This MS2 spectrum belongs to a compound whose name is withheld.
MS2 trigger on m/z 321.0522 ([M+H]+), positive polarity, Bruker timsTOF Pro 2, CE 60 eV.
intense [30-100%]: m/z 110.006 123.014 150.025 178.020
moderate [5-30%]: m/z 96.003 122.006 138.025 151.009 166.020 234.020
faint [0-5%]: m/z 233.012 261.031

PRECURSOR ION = C12H12F3N2O3S+
FRAGMENTS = 261.031 C10H8F3N2OS+; 234.020 C9H7F3NOS+; 178.020 C8H6N2OS+; 166.020 C7H6N2OS+; 150.025 C7H6N2S+; 123.014 C6H5NS+; 122.006 C6H4NS+
FORMULA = C12H11F3N2O3S
RDBE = 7
NAME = 2-methoxy-N-[6-(2,2,2-trifluoroethoxy)-1,3-benzothiazol-2-yl]acetamide
SMILES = COCC(=O)Nc1nc2ccc(OCC(F)(F)F)cc2s1
